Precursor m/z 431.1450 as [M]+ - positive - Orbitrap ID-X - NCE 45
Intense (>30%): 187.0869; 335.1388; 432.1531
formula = C20H25N5O2S2
rdbe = 11
